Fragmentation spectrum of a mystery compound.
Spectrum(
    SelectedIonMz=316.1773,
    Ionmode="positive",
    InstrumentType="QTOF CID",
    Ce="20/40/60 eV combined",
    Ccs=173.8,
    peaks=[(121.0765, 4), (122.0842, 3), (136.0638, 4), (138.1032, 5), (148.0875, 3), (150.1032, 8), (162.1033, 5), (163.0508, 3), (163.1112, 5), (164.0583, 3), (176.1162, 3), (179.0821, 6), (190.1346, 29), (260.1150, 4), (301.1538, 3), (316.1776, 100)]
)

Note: [M+H]+ assumed; M = 316.1773 - 1.0073 = 315.1700 Da.
Accurate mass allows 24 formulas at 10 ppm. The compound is C16H21N5O2 (+1.6 ppm, 9 rings plus double bonds).
Product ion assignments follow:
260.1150 C12H14N5O2+, loss of C4H8
190.1346 C11H16N3+, loss of C5H6N2O2
179.0821 C9H11N2O2+, loss of C7H11N3
162.1033 C9H12N3+, loss of C7H10N2O2
150.1032 C8H12N3+, loss of C8H10N2O2
138.1032 C7H12N3+, loss of C9H10N2O2
121.0765 C7H9N2+, loss of C9H13N3O2
Here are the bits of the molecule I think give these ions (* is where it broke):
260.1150 *Oc1cnc(C2CCCN2c2ccnc(*)n2)[nH]c1=O
190.1346 *C1CCCN1c1ccnc(C(C)C)n1
179.0821 *CCCC(*)c1ncc(OC)c(=O)[nH]1
162.1033 *CCN(*)c1ccnc(C(C)C)n1
So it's COc1cnc(C2CCCN2c2ccnc(C(C)C)n2)[nH]c1=O, which fits C16H21N5O2.
